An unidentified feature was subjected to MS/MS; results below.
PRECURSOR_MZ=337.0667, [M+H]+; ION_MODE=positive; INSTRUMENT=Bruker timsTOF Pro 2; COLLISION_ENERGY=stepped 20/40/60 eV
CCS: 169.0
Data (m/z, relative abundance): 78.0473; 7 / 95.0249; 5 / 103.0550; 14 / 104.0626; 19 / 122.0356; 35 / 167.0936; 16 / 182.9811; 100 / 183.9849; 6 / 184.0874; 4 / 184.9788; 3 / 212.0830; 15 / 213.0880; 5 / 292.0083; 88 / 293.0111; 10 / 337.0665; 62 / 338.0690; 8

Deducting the [M+H]+ adduct from the precursor gives 337.0667 - 1.0073 = 336.0594 Da.
Allowing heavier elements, C14H17BrN4O fits at +2.5 ppm (RDBE 8).
Formulas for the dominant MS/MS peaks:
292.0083 C12H11BrN3O+, loss of dimethylamine or ethylamine (C2H7N)
212.0830 C12H10N3O+, loss of C2H8BrN
184.0874 C11H10N3+, loss of C3H8BrNO
182.9811 C8H8Br+, loss of C6H10N4O
167.0936 C7H11N4O+, loss of C7H7Br
122.0356 C5H4N3O+, loss of C9H14BrN
104.0626 C8H8+, loss of C6H10BrN4O
103.0550 C8H7+, loss of C6H11BrN4O
95.0249 C4H3N2O+, loss of C10H15BrN2
Fragment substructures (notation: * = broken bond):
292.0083 *C(=O)c1cn[nH]c1NCc1cccc(C)c1Br
212.0830 *C(=O)c1cn[nH]c1NCc1cccc(C)c1*
184.0874 *c1cn[nH]c1NCc1cccc(C)c1*
182.9811 *Cc1cccc(C)c1Br
Verdict: 5-{[(2-bromo-3-methylphenyl)methyl]amino}-N,N-dimethyl-1H-pyrazole-4-carboxamide, formula C14H17BrN4O, SMILES Cc1cccc(CNc2[nH]ncc2C(=O)N(C)C)c1Br.
